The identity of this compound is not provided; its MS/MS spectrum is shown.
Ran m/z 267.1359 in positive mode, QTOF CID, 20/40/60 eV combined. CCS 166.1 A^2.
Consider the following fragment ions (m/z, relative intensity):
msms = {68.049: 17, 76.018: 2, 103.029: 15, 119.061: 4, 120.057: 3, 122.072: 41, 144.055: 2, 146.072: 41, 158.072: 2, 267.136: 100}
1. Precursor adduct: [M+H]+
2. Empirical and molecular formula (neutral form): C14H14N6
3. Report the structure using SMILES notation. N#Cc1ccc(N2CCn3c(nnc3C3CC3)C2)nc1
4. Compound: 6-{3-cyclopropyl-5H,6H,7H,8H-[1,2,4]triazolo[4,3-a]pyrazin-7-yl}pyridine-3-carbonitrile
